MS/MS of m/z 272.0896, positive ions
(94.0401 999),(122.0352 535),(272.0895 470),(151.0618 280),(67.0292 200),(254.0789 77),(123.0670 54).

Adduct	[M+H]+
Neutral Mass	271.0818
Candidate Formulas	C8H18NO7P (+0.9 ppm), C11H9N7O2 (+2.0 ppm), C9H14N5O3P (-4.1 ppm), C13H18ClNOS (+9.4 ppm); 28 CHNOPSFCl formulas within 10 ppm
Formula	C11H9N7O2
Fragments	151.0618 C6H7N4O+, 122.0352 C5H4N3O+, 94.0401 C4H4N3+
Rdbe	11
Smiles	Nc1nccnc1C(=O)Nc1nnc(-c2ccco2)[nH]1
Instrument	Bruker timsTOF Pro 2
Collision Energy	20/40/60 eV combined
Ccs	157.7
